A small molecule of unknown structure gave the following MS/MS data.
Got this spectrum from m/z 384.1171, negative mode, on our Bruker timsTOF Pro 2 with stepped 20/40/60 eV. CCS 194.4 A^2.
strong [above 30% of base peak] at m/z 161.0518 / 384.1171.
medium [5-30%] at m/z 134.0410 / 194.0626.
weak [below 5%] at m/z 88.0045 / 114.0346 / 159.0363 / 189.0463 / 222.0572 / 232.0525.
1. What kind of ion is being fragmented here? [M-H]-
2. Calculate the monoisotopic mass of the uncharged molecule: 385.1238
3. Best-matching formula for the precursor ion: C20H16F2N3O3-
4. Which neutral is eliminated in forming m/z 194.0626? C10H7FN2O
5. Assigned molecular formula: C20H17F2N3O3
6. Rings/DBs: 13
7. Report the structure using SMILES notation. N(C(=O)C(=O)Nc1cnc2c(F)cccc2c1)C(CO)Cc1ccc(F)cc1
